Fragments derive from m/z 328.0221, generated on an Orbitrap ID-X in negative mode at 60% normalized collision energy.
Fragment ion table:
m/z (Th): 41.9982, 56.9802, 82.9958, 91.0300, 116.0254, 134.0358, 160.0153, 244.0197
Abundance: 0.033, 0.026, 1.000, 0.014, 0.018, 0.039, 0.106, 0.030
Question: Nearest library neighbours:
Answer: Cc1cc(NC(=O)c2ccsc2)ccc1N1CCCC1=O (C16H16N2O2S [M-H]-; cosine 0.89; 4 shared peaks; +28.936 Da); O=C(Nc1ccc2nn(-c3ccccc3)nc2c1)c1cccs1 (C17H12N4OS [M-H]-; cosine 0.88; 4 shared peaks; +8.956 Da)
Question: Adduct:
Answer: [M-H]-
Question: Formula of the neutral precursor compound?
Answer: C15H11N3O2S2
Question: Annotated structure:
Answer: O=C(Nc1cccc(NC(=O)c2cccs2)n1)c1cccs1
